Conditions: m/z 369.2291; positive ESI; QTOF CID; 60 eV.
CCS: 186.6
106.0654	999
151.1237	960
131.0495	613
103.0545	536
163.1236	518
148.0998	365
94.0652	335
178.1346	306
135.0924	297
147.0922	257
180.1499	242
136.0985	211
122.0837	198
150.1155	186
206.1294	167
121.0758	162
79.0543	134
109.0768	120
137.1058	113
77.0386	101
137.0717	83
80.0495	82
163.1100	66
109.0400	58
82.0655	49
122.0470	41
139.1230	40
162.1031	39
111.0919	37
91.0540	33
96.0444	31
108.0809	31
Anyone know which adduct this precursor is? [M+H]+. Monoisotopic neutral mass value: 368.2212. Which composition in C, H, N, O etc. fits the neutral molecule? C21H28N4O2. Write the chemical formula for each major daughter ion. 151.1237 C9H15N2+, 131.0495 C9H7O+, 106.0654 C7H8N+. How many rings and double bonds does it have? 10. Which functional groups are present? amide, benzene ring, imidazole. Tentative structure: CC(=O)NC(CC(=O)N1CCc2c(nc(C(C)C)n2C)C1)c1ccccc1.
